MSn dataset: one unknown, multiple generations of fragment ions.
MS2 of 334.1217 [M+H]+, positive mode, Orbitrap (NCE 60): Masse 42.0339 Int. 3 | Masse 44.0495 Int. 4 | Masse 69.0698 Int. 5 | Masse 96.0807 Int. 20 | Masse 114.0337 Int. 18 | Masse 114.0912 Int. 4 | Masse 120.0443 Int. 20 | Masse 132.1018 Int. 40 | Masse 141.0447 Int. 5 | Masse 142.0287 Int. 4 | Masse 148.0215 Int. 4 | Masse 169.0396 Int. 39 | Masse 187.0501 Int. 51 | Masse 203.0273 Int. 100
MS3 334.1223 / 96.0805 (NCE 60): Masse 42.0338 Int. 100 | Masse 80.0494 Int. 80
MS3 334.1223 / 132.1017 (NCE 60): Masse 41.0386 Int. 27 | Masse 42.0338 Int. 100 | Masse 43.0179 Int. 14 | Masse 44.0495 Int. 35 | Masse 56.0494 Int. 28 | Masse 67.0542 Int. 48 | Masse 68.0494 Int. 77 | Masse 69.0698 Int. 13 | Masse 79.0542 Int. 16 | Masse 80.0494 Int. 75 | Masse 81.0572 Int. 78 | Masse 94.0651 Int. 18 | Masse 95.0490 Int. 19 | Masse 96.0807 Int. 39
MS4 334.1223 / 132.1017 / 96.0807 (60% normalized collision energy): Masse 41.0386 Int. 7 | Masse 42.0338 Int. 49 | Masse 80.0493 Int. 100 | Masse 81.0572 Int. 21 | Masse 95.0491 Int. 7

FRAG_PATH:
C16H20N3O3S+, minus C10H10N2O3S gives C6H10N+
C16H20N3O3S+, minus C10H6N2OS gives C6H14NO2+, minus H4O2 gives C6H10N+
FORMULA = C16H19N3O3S
SMILES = O=C(c1ncsc1Nc1ccccc1)N1CC(CO)C(CO)C1
